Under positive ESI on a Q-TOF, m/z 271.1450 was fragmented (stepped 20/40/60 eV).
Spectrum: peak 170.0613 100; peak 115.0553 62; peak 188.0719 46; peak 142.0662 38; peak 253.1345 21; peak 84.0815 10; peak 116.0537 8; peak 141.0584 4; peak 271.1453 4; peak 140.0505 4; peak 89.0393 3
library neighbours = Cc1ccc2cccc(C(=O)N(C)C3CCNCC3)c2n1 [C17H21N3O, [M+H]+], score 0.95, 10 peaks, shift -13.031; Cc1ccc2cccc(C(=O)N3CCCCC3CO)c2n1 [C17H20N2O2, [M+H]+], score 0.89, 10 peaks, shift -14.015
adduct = [M+H]+
neutral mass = 270.1368
candidate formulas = C14H23O3P (-2.8 ppm), C16H18N2O2 (+3.3 ppm), C10H20F2N2O4 (-5.1 ppm), C13H22ClF3 (+5.6 ppm); 19 CHNOPSFCl formulas within 10 ppm
formula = C16H18N2O2
neutral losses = H2O (water) to 253.1345
smiles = Cc1ccc2cccc(C(=O)N3CCCC3CO)c2n1
